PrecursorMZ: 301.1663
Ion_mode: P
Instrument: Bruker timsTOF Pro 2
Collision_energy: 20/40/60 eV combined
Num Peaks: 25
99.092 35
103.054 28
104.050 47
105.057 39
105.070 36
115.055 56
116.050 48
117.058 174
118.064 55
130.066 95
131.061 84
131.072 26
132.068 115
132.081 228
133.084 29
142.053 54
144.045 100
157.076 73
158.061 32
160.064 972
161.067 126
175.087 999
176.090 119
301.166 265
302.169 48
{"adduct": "[M+H]+", "precursor_ion": "C16H21N4O2+", "fragments": "175.087 C10H11N2O+, 160.064 C9H8N2O+, 132.081 C9H10N+, 132.068 C8H8N2+, 117.058 C8H7N+", "formula": "C16H20N4O2", "smiles": "CCCCc1noc(CNc2cccc3c2CCNC3=O)n1", "name": "5-{[(3-butyl-1,2,4-oxadiazol-5-yl)methyl]amino}-1,2,3,4-tetrahydroisoquinolin-1-one"}
